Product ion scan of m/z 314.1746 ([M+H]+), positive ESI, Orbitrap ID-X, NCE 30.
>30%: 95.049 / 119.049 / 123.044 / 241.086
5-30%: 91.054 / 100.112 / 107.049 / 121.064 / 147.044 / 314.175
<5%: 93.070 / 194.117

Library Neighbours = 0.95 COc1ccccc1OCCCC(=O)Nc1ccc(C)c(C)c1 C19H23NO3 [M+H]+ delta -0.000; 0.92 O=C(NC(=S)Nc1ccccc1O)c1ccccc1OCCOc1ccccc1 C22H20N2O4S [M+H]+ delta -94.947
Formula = C19H23NO3
Precursor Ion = C19H24NO3+
Fragments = 241.086 C15H13O3+, 119.049 C8H7O+, 95.049 C6H7O+
Rdbe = 9
Groups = amide, benzene ring
Smiles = CCN(CC)C(=O)c1ccccc1OCCOc1ccccc1
